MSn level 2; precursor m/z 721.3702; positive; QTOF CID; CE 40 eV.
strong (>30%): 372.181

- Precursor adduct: [2M+Na]+
- what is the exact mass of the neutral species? 349.1903
- What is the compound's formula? C20H23N5O
- Assign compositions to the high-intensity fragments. 372.181 C20H23N5NaO+
- Degree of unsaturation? 12
